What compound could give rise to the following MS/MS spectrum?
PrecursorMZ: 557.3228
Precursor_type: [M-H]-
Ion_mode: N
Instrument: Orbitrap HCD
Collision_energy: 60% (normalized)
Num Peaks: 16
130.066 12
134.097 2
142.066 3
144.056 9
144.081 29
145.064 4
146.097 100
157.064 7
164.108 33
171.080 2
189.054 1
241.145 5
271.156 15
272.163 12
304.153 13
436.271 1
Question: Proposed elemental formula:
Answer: C32H42N6O3
Question: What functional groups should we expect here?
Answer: alcohol, tertiary amine, aniline nitrogen, benzene ring, pyridine, morpholine, imidazole
Question: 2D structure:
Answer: n1(Cc2nc(C)ccc2O)c(NCCCN2CCOCC2)nc2ccc(CNc3cc(C)ccc3CCCO)cc21
